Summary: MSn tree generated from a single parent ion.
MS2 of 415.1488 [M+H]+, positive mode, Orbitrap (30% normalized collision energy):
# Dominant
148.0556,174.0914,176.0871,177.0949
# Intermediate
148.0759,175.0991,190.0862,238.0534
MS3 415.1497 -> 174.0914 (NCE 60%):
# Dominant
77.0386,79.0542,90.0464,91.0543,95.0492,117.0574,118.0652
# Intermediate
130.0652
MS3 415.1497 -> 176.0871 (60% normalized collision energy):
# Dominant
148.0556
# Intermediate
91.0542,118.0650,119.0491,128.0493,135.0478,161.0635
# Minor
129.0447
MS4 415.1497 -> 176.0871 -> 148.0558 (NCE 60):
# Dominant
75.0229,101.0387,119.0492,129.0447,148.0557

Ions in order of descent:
C22H24FN2O3S+ -(C11H12FNO2S)-> C11H12NO+
C22H24FN2O3S+ -(C11H13NO3S)-> C11H11FN+ -(C2H4)-> C9H7FN+
formula	C22H23FN2O3S
smiles	C(C)(=O)N1c2ccc(S(=O)(=O)N3CC4(CCC4)c4c(F)cccc43)cc2CC1C
